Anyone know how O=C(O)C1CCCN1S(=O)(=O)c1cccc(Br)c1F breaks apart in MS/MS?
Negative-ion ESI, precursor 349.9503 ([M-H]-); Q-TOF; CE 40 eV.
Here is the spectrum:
      Peak       mass    rel_int        Ion
-------------------------------------------
         1     78.919        100        Br-
         2    112.038          3
         3    170.945         16
         4    172.942         45   C6H3BrF-
         5    236.912          2
